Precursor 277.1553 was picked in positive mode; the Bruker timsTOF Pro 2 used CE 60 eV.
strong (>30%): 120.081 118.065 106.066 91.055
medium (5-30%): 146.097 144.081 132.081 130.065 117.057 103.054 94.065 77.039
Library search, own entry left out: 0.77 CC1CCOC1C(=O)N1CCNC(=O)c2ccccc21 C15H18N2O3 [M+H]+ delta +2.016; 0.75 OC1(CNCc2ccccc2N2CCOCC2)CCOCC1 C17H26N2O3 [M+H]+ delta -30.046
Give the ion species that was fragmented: [M+H]+
Possible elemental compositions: C15H20N2O3 (+2.3 ppm), C13H22F2N2S (+3.1 ppm), C8H17FN8O2 (+7.9 ppm), C15H23ClF2 (+8.7 ppm); 14 CHNOPSFCl formulas within 10 ppm
Anyone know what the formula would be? C15H20N2O3
Diagnostic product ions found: 91.055 = benzyl/tropylium; 77.039 = phenyl
Connectivity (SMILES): COC(=O)NCC(=O)N1CCCC(C)c2ccccc21
